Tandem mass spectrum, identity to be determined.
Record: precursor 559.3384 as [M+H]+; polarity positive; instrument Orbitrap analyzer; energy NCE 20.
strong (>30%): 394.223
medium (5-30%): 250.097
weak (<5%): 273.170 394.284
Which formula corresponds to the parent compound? C32H42N6O3
Structure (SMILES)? Cc1ccc(CCCO)c(NCc2ccc3nc(NCCCN4CCOCC4)n(Cc4nc(C)ccc4O)c3c2)c1
